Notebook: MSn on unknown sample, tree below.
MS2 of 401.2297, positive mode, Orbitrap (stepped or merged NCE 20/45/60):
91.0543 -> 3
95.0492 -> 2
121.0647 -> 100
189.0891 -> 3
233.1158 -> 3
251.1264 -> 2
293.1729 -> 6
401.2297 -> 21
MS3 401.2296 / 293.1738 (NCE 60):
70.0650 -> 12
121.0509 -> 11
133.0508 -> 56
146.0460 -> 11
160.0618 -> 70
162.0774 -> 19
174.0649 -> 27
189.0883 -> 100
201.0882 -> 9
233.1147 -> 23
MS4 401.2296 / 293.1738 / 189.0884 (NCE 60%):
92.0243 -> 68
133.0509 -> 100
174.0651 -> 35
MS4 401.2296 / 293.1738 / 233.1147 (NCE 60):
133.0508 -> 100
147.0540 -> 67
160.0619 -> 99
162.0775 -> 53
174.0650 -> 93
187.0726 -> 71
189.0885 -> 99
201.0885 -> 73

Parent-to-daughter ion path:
C20H29N6O3+, minus C7H8O gives C13H21N6O2+, minus C5H12O2 gives C8H9N6+
C20H29N6O3+, minus C7H8O gives C13H21N6O2+, minus C3H8O gives C10H13N6O+
1. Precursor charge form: [M+H]+
2. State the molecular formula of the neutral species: C20H28N6O3
3. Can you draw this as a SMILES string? COc1ccc(CNc2nc(N(CCO)CCO)nc3c2ncn3C(C)C)cc1
